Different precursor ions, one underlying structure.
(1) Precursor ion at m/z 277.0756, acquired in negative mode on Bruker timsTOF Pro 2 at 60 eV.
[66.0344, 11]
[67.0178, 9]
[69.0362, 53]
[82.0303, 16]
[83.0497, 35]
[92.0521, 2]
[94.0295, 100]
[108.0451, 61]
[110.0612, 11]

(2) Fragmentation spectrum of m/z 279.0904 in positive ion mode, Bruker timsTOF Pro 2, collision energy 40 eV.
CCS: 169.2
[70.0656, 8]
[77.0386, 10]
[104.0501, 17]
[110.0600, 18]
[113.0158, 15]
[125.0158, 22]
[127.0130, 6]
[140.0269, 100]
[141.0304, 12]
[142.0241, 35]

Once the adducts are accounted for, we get 278.0829 from 277.0756 as [M-H]-, 278.0831 from 279.0904 as [M+H]+.
Q: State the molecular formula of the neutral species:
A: C14H15ClN2O2
Q: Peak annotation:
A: from the [M-H]- precursor, 110.0612 C6H8NO-; 108.0451 C6H6NO-; 94.0295 C5H4NO-; 82.0303 C4H4NO-; 66.0344 C4H4N-
Q: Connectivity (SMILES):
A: Cc1ccc(NC(=O)Cc2c(C)noc2C)cc1Cl
